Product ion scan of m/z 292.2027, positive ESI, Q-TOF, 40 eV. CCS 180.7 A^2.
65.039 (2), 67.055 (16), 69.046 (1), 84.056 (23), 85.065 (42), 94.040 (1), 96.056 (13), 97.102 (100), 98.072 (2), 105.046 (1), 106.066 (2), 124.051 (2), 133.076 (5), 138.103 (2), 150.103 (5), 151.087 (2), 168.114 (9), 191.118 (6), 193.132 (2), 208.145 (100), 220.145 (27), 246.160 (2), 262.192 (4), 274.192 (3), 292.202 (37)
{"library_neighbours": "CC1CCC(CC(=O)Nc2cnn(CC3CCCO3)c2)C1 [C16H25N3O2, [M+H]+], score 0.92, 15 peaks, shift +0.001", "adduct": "[M+H]+", "candidate_formulas": "C16H25N3O2 (+2.6 ppm), C14H30NO3P (-3.1 ppm), C15H30ClNO2 (-3.7 ppm), C9H22FN9O (+7.9 ppm), C13H29N3O2S (-9.0 ppm); 9 CHNOPSFCl formulas within 10 ppm", "formula": "C16H25N3O2", "precursor_ion": "C16H26N3O2+", "fragments": "220.145 C12H18N3O+, 208.145 C11H18N3O+, 168.114 C8H14N3O+, 97.102 C7H13+, 96.056 C4H6N3+, 85.065 C5H9O+, 84.056 C3H6N3+, 67.055 C5H7+", "groups": "amide; pyrazole", "smiles": "CC1CCCC(C(=O)Nc2cnn(CC3CCCO3)c2)C1", "name": "3-methyl-N-{1-[(oxolan-2-yl)methyl]-1H-pyrazol-4-yl}cyclohexane-1-carboxamide"}
